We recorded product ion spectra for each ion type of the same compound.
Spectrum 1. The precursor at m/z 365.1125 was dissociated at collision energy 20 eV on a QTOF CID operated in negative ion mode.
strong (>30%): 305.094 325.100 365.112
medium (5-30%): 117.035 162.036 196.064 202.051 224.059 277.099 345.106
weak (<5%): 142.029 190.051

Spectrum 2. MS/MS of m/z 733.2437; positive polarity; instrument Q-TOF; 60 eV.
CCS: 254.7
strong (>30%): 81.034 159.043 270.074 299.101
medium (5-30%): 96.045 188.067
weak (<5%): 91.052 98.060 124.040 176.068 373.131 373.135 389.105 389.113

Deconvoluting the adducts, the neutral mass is 366.1198 from 365.1125 as [M-H]-; 366.1182 from 733.2437 as [2M+H]+.
- what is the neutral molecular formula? C18H17F3N2O3
- Fragment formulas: from the [2M+H]+ precursor, 270.074 C13H11F3NO2+, 176.068 C8H9F3N+, 124.040 C6H6NO2+, 96.045 C5H6NO+, 81.034 C5H5O+
- Can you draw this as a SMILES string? O=C(NC(c1ccccc1)C(F)(F)F)C1CC(=O)N(Cc2ccco2)C1
